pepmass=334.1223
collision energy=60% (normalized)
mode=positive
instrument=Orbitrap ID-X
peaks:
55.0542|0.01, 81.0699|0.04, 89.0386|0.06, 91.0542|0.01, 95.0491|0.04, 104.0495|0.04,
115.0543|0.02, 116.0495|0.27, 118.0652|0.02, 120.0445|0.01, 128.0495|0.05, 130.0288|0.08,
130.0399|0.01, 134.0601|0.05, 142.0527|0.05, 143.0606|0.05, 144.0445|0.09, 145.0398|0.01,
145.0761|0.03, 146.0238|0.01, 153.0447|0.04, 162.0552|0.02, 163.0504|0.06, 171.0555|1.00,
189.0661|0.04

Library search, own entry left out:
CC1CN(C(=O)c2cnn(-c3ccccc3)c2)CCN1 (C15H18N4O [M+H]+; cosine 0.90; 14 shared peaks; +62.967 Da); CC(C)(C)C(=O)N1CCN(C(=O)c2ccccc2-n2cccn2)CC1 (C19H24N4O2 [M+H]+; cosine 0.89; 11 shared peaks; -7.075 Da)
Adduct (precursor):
[M+H]+
Which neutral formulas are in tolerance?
C16H19N3O3S (+0.9 ppm), C12H22ClF2NO5 (-1.3 ppm), C10H25Cl2N5OS (-2.0 ppm), C11H26Cl2N3O2P (+3.2 ppm); 35 CHNOPSFCl formulas within 5 ppm
Chemical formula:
C16H19N3O3S
Label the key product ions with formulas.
171.0555 C10H7N2O+; 153.0447 C10H5N2+; 143.0606 C9H7N2+; 128.0495 C9H6N+; 81.0699 C6H9+
Annotated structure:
O=C(NCC1CCCS(=O)(=O)C1)c1ccnn1-c1ccccc1
